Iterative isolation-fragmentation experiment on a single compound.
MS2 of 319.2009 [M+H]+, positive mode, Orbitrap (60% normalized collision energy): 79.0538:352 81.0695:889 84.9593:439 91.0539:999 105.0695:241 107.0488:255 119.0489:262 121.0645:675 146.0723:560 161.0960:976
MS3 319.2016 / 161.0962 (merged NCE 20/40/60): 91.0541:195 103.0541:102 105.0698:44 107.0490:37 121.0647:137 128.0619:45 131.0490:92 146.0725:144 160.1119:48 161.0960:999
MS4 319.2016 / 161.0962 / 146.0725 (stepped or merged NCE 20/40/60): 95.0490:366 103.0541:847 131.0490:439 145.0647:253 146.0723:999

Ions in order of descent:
C18H27N2O3+, minus C7H14N2O2 gives C11H13O+, minus CH3 gives C10H10O+
1. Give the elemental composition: C18H26N2O3
2. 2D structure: COc1ccccc1C1CCN(C(=O)NC2CCC(O)CC2)C1
